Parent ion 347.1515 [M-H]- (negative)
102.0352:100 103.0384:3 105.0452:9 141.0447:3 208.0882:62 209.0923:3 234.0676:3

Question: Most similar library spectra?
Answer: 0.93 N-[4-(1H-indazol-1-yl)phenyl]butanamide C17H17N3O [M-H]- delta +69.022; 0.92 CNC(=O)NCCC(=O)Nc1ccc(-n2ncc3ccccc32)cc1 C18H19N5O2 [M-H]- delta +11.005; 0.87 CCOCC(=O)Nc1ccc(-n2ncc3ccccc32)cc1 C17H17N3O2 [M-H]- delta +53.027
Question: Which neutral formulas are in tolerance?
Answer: C20H20N4O2 (+0.4 ppm), C17H24ClF3N2 (+2.2 ppm), C17H24N4O2S (-9.3 ppm); 60 CHNOPSFCl formulas within 10 ppm
Question: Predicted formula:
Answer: C20H20N4O2
Question: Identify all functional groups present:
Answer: amide; benzene ring; pyrrolidine; pyrazole
Question: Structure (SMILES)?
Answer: CC(=O)N1CCCC1C(=O)Nc1ccc(-n2ncc3ccccc32)cc1
Question: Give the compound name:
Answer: 1-acetyl-N-[4-(1H-indazol-1-yl)phenyl]pyrrolidine-2-carboxamide
Question: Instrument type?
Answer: Bruker timsTOF Pro 2
Question: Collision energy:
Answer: 60 eV
Question: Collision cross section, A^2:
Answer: 194.0
